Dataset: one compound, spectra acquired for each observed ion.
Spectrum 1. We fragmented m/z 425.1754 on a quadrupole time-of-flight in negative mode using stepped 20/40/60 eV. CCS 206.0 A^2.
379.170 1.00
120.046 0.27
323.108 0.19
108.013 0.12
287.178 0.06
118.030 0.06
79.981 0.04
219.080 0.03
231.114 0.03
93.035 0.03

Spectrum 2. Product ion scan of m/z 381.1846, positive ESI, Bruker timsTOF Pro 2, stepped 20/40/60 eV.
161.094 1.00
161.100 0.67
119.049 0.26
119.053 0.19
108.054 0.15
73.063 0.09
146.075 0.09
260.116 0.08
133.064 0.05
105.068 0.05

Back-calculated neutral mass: 380.1772 from 425.1754 as [M+HCOO]-; 380.1773 from 381.1846 as [M+H]+.
- What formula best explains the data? C19H28N2O4S
- Determine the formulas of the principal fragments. from the [M+HCOO]- precursor, 379.170 C19H27N2O4S-; 323.108 C15H19N2O4S-; 287.178 C17H23N2O2-; 120.046 C7H6NO-; 108.013 C2H6NO2S-
- Name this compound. N-(2,2-dimethyl-3,4-dihydro-2H-1-benzopyran-4-yl)-1-(ethanesulfonyl)piperidine-4-carboxamide
- Structure, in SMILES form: CCS(=O)(=O)N1CCC(C(=O)NC2CC(C)(C)Oc3ccccc32)CC1
